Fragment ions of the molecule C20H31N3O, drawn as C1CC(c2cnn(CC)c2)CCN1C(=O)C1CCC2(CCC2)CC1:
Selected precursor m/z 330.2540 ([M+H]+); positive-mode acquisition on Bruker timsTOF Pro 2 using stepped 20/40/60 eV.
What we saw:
**tall (above 30% of base peak)** 180.150 [C10H18N3+]	330.255 [C20H32N3O+]
**medium (5-30%)** 67.055 [C5H7+]	79.054 [C6H7+]	81.045 [C4H5N2+]	81.070 [C6H9+]	84.081 [C5H10N+]	109.076 [C6H9N2+]	123.117 [C9H15+]	135.092 [C8H11N2+]	163.123 [C10H15N2+]	178.098 [C9H12N3O+]	206.129 [C11H16N3O+]
**short (below 5%)** 97.076 [C5H9N2+]	121.076 [C7H9N2+]	149.107 [C9H13N2+]
Ion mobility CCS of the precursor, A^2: 191.9
